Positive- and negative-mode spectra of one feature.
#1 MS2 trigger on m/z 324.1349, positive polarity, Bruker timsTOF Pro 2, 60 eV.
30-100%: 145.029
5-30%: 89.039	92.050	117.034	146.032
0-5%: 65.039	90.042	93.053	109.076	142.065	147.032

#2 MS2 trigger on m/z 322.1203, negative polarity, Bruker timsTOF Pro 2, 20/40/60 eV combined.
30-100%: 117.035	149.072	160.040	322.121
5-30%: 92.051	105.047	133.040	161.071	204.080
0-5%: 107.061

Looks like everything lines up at 323.1276 from 324.1349 as [M+H]+, 323.1276 from 322.1203 as [M-H]- neutral.
{"formula": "C18H17N3O3", "fragments": "from the [M+H]+ precursor, 145.029 C9H5O2+; 117.034 C8H5O+; 109.076 C6H9N2+; 92.050 C6H6N+; 89.039 C7H5+", "name": "3-[(1-benzofuran-3-yl)formamido]-N-[(pyridin-2-yl)methyl]propanamide", "smiles": "C(NC(=O)CCNC(=O)c1coc2ccccc12)c1ccccn1"}
